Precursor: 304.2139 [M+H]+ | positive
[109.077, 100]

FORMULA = C16H25N5O
FRAGMENTS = 109.077 C6H9N2+
RDBE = 7
SMILES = Cc1nn(C)cc1CN1CCN(Cc2c(C)noc2C)CC1
INSTRUMENT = Bruker timsTOF Pro 2
COLLISION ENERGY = 20 eV
CCS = 180.9
